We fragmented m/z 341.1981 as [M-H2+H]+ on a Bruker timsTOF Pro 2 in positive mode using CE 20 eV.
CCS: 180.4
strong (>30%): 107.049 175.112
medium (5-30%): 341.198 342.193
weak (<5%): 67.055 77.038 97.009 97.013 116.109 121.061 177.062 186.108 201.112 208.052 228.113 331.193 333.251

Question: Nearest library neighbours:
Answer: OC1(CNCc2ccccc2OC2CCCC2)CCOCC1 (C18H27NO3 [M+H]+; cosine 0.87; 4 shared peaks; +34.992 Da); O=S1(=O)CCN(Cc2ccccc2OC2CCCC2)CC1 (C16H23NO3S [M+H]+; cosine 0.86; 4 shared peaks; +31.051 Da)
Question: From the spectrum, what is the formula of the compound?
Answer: C19H26N4O2
Question: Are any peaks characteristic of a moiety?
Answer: 77.038 = phenyl
Question: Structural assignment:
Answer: COC1CN(Cc2ccccc2OC2CCCC2)CC1c1c[nH]nn1
